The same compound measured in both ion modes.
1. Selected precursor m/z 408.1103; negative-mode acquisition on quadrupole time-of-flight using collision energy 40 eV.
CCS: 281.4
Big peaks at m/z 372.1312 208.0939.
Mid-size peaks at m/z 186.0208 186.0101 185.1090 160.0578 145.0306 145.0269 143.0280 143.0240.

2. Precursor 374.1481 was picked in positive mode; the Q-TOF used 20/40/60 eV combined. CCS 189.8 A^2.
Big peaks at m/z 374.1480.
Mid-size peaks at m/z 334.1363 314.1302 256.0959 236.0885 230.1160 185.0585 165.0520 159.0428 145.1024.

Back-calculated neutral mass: 373.1409 from 408.1103 as [M+Cl]-, 373.1408 from 374.1481 as [M+H]+.
- From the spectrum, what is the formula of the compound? C20H18F3N3O
- Interpreted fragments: from the [M+H]+ precursor, 334.1363 C20H17FN3O+; 314.1302 C20H16N3O+; 236.0885 C13H12F2NO+; 230.1160 C12H15F3N+; 159.0428 C8H6F3+
- Compound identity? N-(4-cyanophenyl)-2-[3-(trifluoromethyl)phenyl]piperidine-1-carboxamide
- Inferred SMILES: N#Cc1ccc(NC(=O)N2CCCCC2c2cccc(C(F)(F)F)c2)cc1
